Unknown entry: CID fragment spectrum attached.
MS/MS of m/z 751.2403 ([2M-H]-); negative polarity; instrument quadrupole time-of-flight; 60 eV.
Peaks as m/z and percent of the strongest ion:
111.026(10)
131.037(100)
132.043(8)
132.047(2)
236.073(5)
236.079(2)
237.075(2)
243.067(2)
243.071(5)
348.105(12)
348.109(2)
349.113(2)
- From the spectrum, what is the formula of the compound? C22H20N2O2S
- Predicted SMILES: Cc1cc(C(=O)Nc2ccccc2COc2ccc(CC#N)cc2)sc1C
